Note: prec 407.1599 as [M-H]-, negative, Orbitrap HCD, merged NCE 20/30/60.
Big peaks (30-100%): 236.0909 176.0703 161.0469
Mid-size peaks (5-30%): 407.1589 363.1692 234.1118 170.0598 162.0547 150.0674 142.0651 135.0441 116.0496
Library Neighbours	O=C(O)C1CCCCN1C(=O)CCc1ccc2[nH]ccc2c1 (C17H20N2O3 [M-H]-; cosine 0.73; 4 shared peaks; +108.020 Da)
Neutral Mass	408.1685
Formula	C23H24N2O5
Fragments	363.1692 C22H23N2O3-, 236.0909 C12H14NO4-, 176.0703 C10H10NO2-, 170.0598 C11H8NO-, 135.0441 C8H7O2-
Class	Organoheterocyclic compounds > Indoles and derivatives > Tryptamines and derivatives
Groups	carboxylic acid, amide, methoxy, benzene ring, indole
Smiles	c1c2c(cc(OC)c1OC)CN(C(=O)CCc1c[nH]c3ccccc13)C(C(=O)O)C2
